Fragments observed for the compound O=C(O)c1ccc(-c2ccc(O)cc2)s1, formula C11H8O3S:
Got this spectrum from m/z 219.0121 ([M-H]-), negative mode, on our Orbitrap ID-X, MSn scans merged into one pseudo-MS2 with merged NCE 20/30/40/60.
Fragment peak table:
+++ [> 30 %]: 175.0216
++ [5–30 %]: 56.9802	117.0344	129.0344	143.0499	146.0193	174.0141	219.0113
